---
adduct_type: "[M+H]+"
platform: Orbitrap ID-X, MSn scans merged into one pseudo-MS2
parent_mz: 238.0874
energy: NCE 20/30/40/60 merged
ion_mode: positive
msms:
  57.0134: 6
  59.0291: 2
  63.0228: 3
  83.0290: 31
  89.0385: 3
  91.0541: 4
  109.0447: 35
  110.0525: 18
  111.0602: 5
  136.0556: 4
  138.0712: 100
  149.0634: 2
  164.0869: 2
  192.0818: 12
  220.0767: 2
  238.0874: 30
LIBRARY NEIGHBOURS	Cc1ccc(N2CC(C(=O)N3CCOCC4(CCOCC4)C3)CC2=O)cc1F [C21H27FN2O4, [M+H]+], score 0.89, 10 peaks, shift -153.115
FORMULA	C12H12FNO3
SMILES	Fc1ccc(N2CC(C(=O)O)CC2=O)cc1C
